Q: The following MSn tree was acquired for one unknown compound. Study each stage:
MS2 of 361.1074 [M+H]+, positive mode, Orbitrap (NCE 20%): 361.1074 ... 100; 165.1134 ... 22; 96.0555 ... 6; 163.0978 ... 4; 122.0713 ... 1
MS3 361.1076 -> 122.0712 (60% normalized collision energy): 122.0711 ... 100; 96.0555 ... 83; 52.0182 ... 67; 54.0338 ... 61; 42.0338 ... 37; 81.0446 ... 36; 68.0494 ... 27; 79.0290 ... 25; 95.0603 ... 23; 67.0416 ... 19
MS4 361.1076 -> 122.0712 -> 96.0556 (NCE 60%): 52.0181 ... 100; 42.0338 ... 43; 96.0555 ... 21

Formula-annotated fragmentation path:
C15H17N6O3S+ -(C9H9N3O3S)-> C6H8N3+ -(C2H2)-> C4H6N3+
- What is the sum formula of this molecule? C15H16N6O3S
- Top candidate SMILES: O=c1[nH]c2ccc(S(=O)(=O)N3CCN(c4cccnn4)CC3)cc2[nH]1
